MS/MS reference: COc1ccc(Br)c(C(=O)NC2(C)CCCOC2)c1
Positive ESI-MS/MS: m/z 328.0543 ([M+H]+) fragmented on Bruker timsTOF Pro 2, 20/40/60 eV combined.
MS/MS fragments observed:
strong (>30%): 212.955 [C8H6BrO2+] 229.982 [C8H9BrNO2+] 328.055 [C14H19BrNO3+]
medium (5-30%): 78.047 [C6H6+] 99.081 [C6H11O+] 154.950 [C6H4Br+] 169.937 [C6H3BrO+] 184.960 [C7H6BrO+]
CCS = 162.0
